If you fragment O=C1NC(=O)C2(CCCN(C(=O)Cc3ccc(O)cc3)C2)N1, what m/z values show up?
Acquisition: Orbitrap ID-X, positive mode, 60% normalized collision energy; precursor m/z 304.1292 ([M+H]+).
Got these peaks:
70.065 -- 5 / 95.049 -- 4 / 98.060 -- 6 / 99.019 -- 8 / 107.049 -- 100 / 125.071 -- 9 / 141.066 -- 15 / 170.092 -- 8
